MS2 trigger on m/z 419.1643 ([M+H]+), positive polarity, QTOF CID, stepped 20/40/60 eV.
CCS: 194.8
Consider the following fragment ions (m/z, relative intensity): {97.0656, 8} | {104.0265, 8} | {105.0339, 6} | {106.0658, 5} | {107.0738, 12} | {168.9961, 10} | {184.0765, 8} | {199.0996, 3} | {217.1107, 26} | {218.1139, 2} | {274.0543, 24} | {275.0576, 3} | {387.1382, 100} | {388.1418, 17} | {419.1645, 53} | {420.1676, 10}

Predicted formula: C21H26N2O5S
Give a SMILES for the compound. c1ccccc1N(C)S(=O)(=O)c1cccc(C(=O)NC(COC)C2CCCO2)c1
